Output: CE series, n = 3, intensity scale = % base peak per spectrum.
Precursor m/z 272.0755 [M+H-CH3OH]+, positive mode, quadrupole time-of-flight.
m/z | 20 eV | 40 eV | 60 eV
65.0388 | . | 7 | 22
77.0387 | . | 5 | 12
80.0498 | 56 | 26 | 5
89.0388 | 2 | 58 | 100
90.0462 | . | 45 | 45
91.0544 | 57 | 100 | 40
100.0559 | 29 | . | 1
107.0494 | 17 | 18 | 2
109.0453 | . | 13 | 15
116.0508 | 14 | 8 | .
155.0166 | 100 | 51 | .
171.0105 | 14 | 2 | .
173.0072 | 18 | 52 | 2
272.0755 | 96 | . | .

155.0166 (C7H7O2S+) is most intense at low collision energy but is overtaken by 89.0388 (C7H5+) at high collision energy.
{"fragments": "171.0105 C7H7O3S+; 155.0166 C7H7O2S+; 116.0508 C5H7FNO+; 107.0494 C7H7O+; 100.0559 C5H7FN+; 91.0544 C7H7+; 90.0462 C7H6+; 89.0388 C7H5+", "formula": "C13H18FNO4S", "smiles": "COCc1cccc(S(=O)(=O)N2CC(F)CC2CO)c1"}
